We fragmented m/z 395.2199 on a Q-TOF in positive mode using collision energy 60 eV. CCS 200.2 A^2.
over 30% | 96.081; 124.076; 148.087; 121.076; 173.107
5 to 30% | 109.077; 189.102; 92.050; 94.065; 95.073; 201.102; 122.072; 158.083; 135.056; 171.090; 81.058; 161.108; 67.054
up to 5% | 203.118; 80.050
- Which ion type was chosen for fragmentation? [M+H]+
- What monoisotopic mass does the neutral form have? 394.2117
- Assignment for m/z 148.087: C8H10N3+
- Proposed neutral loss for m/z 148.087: C13H17N3O2
- Best-fit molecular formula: C21H26N6O2
- rdbe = 12
- Proposed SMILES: Cc1ccc(NC(=O)C2CCN(Cc3cc(-c4cnn(C)c4C)no3)CC2)nc1
